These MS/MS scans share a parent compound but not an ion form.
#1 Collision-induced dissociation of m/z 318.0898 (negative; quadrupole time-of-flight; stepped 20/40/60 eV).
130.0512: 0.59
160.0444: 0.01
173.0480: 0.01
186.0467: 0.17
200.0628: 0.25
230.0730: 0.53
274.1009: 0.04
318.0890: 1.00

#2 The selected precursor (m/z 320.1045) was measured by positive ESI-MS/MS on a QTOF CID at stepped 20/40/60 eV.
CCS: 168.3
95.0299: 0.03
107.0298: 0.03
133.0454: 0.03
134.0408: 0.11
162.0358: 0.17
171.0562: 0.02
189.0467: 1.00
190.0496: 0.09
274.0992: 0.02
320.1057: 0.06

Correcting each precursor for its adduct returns 319.0971 from 318.0898 as [M-H]-; 319.0972 from 320.1045 as [M+H]+.
Question: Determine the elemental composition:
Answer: C15H14FN3O4
Question: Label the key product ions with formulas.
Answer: from the [M+H]+ precursor, 189.0467 C10H6FN2O+
Question: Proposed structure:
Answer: O=C(O)C1CN(C(=O)c2c[nH]nc2-c2ccc(F)cc2)CCO1
